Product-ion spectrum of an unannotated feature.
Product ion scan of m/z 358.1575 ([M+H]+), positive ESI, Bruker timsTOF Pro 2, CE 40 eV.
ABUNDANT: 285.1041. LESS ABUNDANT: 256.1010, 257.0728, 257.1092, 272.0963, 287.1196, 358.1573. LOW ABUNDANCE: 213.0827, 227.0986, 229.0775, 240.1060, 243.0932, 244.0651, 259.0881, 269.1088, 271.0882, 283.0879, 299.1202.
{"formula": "C19H20FN3O3", "smiles": "CCn1c(-c2ccc(OCC(=O)NC)c(OC)c2)nc2cc(F)ccc21", "name": "2-[4-(1-ethyl-5-fluoro-1H-1,3-benzodiazol-2-yl)-2-methoxyphenoxy]-N-methylacetamide"}
